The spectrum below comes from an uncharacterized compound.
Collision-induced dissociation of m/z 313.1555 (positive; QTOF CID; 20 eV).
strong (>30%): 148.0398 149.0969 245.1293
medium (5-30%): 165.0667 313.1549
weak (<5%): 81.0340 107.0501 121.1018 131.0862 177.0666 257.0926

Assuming [M+H]+, what neutral mass results? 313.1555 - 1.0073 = 312.1482 Da.
Tolerance 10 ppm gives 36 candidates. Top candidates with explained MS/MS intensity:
C11H20N8OS +0.5 ppm, 100%
C18H20N2O3 +2.7 ppm, 100%
C13H21ClN6O +5.4 ppm, 100%
C12H21N6O2P +6.0 ppm, 100%
Coverage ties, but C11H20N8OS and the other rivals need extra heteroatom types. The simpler C18H20N2O3 is right (+2.7 ppm; RDBE 10).
Major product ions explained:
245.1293 C14H17N2O2+, loss of C4H4O
165.0667 C8H9N2O2+, loss of C10H12O
149.0969 C10H13O+, loss of C8H8N2O2
148.0398 C8H6NO2+, loss of C10H15NO
81.0340 C5H5O+, loss of C13H16N2O2
Annotation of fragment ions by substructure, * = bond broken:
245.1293 *C1CC(C)CCN1C(=O)c1ccc(C(N)=O)cc1
165.0667 *N(*)C(=O)c1ccc(C(N)=O)cc1
149.0969 *CCC(C)CC(*)c1ccco1
148.0398 *C(=O)c1ccc(C(N)=O)cc1
The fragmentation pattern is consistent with C1C(C)CCN(C(=O)c2ccc(C(N)=O)cc2)C1c1ccco1, formula C18H20N2O3.
